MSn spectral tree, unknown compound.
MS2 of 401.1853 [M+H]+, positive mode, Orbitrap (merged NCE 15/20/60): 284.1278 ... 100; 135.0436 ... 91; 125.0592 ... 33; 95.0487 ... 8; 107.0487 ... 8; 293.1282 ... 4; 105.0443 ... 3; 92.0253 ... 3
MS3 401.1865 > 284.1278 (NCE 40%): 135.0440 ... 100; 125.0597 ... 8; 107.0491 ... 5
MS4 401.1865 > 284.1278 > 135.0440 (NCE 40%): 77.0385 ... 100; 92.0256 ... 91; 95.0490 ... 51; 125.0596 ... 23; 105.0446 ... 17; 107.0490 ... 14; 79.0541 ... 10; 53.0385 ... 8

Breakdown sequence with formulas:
C25H25N2O3+ -(C8H7N)-> C17H18NO3+ -(C9H11NO)-> C8H7O2+
FORMULA	C25H24N2O3
CLASS	Indoles and derivatives
SMILES	COc1ccc(C(CNC(=O)c2cccc(OC)c2)c2c[nH]c3ccccc23)cc1
